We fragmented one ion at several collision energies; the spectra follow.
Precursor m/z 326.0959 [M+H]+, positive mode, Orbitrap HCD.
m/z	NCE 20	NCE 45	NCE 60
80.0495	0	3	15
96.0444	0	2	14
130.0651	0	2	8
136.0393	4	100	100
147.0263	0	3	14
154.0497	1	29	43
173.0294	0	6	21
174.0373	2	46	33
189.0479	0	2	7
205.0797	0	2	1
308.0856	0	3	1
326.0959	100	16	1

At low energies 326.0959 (C17H16N3O2S+) dominates the spectrum; 136.0393 (C7H6NO2+) does so at high energies.
Formula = C17H15N3O2S
Smiles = c1c(CNC(=O)c2cccnc2OC)cncc1-c1ccsc1
